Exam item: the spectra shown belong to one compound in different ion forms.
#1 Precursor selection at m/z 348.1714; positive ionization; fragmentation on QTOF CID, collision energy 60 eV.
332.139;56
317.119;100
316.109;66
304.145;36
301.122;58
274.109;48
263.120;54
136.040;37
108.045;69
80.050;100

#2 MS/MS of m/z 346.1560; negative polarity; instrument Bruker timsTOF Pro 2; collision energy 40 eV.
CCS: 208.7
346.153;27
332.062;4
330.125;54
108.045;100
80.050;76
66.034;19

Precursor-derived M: 347.1641 from 348.1714 as [M+H]+; 347.1633 from 346.1560 as [M-H]-.
Formula	C21H21N3O2
Fragments	from the [M+H]+ precursor, 332.139 C20H18N3O2+, 317.119 C19H15N3O2+, 263.120 C17H15N2O+, 108.045 C6H6NO+, 80.050 C5H6N+
Smiles	CN(C)c1ccc(-c2cccc(NC(=O)c3ccn(C)c(=O)c3)c2)cc1
Name	N-[4'-(dimethylamino)-[1,1'-biphenyl]-3-yl]-1-methyl-2-oxo-1,2-dihydropyridine-4-carboxamide
